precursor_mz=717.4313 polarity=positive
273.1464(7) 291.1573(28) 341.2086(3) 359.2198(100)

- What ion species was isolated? [2M+H]+
- MONOISOTOPIC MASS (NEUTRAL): 358.2117
- Formula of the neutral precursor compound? C18H26N6O2
- 2D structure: Cn1cnnc1C1CC(O)C(CNC(=O)c2ccnn2C2CCCC2)C1
- Instrument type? Bruker timsTOF Pro 2
- Which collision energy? 40 eV
- CCS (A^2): 260.6
